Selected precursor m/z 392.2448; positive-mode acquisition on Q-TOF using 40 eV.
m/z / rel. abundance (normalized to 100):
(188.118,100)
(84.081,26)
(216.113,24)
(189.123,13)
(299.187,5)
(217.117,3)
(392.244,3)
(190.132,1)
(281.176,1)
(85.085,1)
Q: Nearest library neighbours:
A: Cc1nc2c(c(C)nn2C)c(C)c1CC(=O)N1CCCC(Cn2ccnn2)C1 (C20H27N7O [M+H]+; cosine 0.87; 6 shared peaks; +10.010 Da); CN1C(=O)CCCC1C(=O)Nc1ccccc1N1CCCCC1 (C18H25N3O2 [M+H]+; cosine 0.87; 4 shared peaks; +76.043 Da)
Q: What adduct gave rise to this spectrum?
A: [M+H]+
Q: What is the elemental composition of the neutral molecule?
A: C23H29N5O
Q: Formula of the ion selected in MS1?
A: C23H30N5O+
Q: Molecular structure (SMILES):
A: Cc1nc2c(c(C)nn2C)c(C)c1CC(=O)N1CCCC(Nc2ccccc2)C1
